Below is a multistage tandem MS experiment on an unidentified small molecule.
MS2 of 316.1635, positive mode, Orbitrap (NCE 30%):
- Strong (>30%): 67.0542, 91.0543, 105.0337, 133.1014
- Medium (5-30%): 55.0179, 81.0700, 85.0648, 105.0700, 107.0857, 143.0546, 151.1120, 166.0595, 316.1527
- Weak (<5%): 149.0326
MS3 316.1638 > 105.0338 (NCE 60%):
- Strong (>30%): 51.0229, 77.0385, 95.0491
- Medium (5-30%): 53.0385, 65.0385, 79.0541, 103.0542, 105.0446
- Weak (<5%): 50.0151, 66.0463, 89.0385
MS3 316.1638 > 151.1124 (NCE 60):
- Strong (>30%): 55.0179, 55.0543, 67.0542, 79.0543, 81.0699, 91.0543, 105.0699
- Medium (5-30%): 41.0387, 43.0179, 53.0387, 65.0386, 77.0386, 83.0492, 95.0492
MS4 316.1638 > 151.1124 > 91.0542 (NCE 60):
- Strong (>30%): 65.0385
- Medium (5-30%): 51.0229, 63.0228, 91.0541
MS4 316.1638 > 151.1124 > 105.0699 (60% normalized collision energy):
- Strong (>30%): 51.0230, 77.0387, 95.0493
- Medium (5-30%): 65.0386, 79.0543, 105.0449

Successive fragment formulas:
C15H21F3N3O+ -(C8H16F3N3)-> C7H5O+
C15H21F3N3O+ -(C5H6F3N3)-> C10H15O+ -(C3H8O)-> C7H7+
C15H21F3N3O+ -(C5H6F3N3)-> C10H15O+ -(C2H6O)-> C8H9+
1. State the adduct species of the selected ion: [M+H]+
2. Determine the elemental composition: C15H20F3N3O
3. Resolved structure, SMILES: O=C(NCc1ncc(C(F)(F)F)[nH]1)C1CC1C1CCCCC1
4. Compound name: 2-cyclohexyl-N-{[4-(trifluoromethyl)-1H-imidazol-2-yl]methyl}cyclopropane-1-carboxamide
